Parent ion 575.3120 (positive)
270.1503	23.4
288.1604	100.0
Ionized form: [2M+H]+
Give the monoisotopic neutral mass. 287.1521
Formula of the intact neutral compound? C17H21NO3
What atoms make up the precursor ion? C34H43N2O6+
Enter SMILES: O=C(Cc1cccc(C(=O)O)c1)NCC12CCC(CC1)C2
Instrument: Bruker timsTOF Pro 2
Energy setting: 40 eV
CCS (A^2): 243.3
